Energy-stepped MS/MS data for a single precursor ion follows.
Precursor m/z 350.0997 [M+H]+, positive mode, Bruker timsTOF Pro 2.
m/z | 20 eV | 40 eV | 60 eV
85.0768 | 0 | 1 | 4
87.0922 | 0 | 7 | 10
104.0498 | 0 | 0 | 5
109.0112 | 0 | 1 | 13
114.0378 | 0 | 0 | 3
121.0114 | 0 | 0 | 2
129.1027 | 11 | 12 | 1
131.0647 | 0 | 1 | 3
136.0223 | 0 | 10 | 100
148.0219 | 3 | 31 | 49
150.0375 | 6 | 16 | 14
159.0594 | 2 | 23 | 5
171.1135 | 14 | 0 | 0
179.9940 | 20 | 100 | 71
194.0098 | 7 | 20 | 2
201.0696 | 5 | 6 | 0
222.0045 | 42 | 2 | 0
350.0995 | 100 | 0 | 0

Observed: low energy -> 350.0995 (C16H20N3O2S2+) base peak; high energy -> 136.0223 (C7H6NS+) base peak.
1. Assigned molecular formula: C16H19N3O2S2
2. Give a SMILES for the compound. CC(=O)N1CCN(C(=O)CSCc2nc3ccccc3s2)CC1
